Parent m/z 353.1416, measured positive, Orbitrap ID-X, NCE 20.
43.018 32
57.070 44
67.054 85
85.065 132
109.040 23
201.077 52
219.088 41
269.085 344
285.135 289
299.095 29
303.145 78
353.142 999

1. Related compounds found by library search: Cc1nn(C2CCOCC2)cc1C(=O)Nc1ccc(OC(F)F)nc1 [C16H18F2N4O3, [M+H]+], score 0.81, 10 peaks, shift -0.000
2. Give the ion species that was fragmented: [M+H]+
3. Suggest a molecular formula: C16H18F2N4O3
4. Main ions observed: 303.145 C15H19N4O3+; 285.135 C15H17N4O2+; 269.085 C11H11F2N4O2+; 219.088 C10H11N4O2+; 201.077 C10H9N4O+; 85.065 C5H9O+; 67.054 C5H7+; 57.070 C4H9+
5. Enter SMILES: Cc1c(C(=O)Nc2ccc(OC(F)F)nc2)cnn1C1CCOCC1
